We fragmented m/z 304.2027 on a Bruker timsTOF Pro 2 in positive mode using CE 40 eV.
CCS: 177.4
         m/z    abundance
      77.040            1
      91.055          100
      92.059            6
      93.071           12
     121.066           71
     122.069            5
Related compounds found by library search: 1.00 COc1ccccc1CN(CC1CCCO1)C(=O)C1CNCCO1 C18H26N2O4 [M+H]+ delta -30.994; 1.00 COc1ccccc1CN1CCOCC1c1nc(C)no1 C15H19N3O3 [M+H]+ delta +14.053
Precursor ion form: [M+H]+
Possible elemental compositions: C17H25N3O2 (+2.5 ppm), C14H29N3O2S (-8.7 ppm), C12H23F2N7 (-9.5 ppm); 10 CHNOPSFCl formulas within 10 ppm
What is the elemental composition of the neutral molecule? C17H25N3O2
Molecular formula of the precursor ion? C17H26N3O2+
What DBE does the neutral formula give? 7
Proposed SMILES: COc1ccccc1CNC(C)(C)c1noc(C(C)(C)C)n1
